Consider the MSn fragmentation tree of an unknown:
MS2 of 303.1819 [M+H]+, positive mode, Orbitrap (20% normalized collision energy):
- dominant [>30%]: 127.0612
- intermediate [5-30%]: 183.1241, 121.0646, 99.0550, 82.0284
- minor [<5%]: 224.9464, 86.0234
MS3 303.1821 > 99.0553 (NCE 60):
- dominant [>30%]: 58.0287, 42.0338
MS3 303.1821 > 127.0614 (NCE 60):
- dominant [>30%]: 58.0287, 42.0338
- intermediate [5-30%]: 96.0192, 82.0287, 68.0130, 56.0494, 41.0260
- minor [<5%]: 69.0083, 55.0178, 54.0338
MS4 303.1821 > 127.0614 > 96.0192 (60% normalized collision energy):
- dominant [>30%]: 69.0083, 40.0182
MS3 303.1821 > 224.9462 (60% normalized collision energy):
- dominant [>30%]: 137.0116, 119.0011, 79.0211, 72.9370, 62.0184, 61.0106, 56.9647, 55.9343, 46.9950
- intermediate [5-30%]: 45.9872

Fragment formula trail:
C16H23N4O2+ -(C12H16O)-> C4H7N4O+ -(CH5N)-> C3H2N3O+
FORMULA: C16H22N4O2
SMILES: CC(c1cccc(O)c1)N(C)C(=O)c1cn(C(C)(C)C)nn1
